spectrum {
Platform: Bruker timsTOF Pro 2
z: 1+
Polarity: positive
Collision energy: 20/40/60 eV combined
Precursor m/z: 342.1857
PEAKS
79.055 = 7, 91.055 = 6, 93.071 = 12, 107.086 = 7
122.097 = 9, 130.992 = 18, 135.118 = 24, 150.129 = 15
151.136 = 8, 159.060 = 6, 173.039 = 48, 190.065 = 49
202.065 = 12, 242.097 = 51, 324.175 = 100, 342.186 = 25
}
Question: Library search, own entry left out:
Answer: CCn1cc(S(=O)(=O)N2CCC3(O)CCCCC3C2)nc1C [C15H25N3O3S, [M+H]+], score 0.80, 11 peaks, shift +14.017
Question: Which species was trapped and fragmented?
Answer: [M+H]+
Question: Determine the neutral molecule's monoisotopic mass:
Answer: 341.1773
Question: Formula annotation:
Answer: C16H27N3O3S
Question: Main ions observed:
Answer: 324.175 C16H26N3O2S+; 242.097 C10H16N3O2S+; 135.118 C10H15+
Question: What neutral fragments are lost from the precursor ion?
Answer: H2O (water) to 324.175
Question: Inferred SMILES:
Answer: CC(C)n1cnc(S(=O)(=O)N2CCCC2C2CCCCC2O)c1
